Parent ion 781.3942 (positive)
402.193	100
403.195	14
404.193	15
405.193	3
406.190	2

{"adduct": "[2M+Na]+", "neutral_mass": "379.2027", "formula": "C20H30ClN3O2", "instrument": "Bruker timsTOF Pro 2", "collision_energy": "20 eV", "ccs": "267.1"}
